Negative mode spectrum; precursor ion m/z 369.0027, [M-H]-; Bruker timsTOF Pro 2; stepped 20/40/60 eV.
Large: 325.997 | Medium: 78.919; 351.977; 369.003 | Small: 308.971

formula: C13H15BrN4O2S
diagnostic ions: 78.919 = bromide
smiles: NC(=O)NC1CCN(C(=O)c2cc3cc(Br)sc3[nH]2)CC1
name: (1-{2-bromo-6H-thieno[2,3-b]pyrrole-5-carbonyl}piperidin-4-yl)urea
